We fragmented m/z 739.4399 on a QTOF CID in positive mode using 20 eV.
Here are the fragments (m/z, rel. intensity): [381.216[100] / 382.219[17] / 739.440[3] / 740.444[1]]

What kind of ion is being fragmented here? [2M+Na]+
Neutral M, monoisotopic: 358.2256
What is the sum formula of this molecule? C21H30N2O3
